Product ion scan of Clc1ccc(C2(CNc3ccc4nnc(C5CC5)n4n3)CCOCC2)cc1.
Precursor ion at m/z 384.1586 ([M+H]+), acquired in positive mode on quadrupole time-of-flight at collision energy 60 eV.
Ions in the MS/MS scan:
161.083 100
159.067 8
145.051 5
133.052 5
125.016 9
82.053 5
Collision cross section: 191.9
